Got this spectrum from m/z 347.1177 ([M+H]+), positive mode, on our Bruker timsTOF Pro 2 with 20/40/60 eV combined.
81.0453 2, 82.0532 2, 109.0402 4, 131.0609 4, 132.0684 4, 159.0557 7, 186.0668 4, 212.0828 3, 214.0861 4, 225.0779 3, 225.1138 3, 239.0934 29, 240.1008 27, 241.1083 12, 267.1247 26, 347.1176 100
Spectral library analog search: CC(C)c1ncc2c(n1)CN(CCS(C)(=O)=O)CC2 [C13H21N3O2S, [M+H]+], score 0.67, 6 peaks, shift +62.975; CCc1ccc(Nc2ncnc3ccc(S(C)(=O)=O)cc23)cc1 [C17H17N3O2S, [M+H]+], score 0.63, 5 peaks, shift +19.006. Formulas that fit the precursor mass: C16H18N4O3S (+1.3 ppm), C11H21F3N4OS2 (-1.3 ppm), C16H16ClFN6 (-1.4 ppm), C12H17F2N6O2P (-4.2 ppm), C10H20F2N4O5S (-5.3 ppm); 90 CHNOPSFCl formulas within 10 ppm. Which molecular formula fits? C16H18N4O3S. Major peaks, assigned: 267.1247 C15H15N4O+; 241.1083 C13H13N4O+; 239.0934 C13H11N4O+. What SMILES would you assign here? n1c(C2CC2)nn2c(=O)n(CCS(C)(=O)=O)c3ccc(C)cc3c12. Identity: 2-cyclopropyl-6-(2-methanesulfonylethyl)-9-methyl-5H,6H-[1,2,4]triazolo[1,5-c]quinazolin-5-one.
